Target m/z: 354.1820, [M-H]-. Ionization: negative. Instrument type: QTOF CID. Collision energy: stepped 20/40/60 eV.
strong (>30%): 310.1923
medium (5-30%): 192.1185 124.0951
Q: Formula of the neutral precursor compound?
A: C20H25N3O3
Q: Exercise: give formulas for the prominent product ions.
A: 310.1923 C19H24N3O-
Q: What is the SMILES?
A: CC(C)c1cc(C(=O)N2CCC(C(=O)O)(c3ccccc3)CC2)nn1C
